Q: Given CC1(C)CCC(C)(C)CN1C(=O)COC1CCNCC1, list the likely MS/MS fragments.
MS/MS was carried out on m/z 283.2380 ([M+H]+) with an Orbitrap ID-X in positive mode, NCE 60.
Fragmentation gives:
mass=42.0337;height=12
mass=55.0540;height=78
mass=56.0492;height=67
mass=57.0696;height=4
mass=67.0539;height=7
mass=69.0696;height=21
mass=76.0390;height=10
mass=82.0648;height=3
mass=83.0852;height=4
mass=84.0804;height=100
mass=88.0390;height=5
mass=142.1589;height=4
mass=200.1647;height=6
